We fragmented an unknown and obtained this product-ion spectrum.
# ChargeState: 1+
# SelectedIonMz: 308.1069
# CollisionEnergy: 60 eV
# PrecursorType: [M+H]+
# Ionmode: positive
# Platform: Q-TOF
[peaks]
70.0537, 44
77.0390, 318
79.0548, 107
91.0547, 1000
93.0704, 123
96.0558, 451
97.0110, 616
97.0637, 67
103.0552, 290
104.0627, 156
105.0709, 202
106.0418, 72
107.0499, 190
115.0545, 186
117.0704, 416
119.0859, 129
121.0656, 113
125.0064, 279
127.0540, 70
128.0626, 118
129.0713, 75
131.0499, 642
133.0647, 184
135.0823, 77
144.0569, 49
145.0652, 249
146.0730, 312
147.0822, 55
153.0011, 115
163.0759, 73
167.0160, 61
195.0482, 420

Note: [M+H]+ assumed; M = 308.1069 - 1.0073 = 307.0996 Da.
Tolerance 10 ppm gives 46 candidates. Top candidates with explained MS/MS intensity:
C14H17N3O3S +1.8 ppm, 100%
C8H18N7O2PS +5.2 ppm, 100%
C16H15F2NO3 -7.7 ppm, 94%
Equal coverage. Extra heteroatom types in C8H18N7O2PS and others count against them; C14H17N3O3S stands (+1.8 ppm, RDBE 8).
With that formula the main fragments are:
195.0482 C10H11O2S+, loss of C4H7N3O
131.0499 C9H7O+, loss of C5H11N3O2S
117.0704 C9H9+, loss of C5H9N3O3S
97.0110 C5H5S+, loss of C9H13N3O3
96.0558 C4H6N3+, loss of C10H12O3S
91.0547 C7H7+, loss of C7H11N3O3S; benzyl/tropylium
77.0390 C6H5+, loss of C8H13N3O3S; phenyl
Structural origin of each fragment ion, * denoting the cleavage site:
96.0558 *Nc1c[nH]nc1C
Confirmed: [nH]1cc(NS(=O)(=O)c2ccc3c(c2)CC(C)(C)O3)c(C)n1 (C14H17N3O3S).
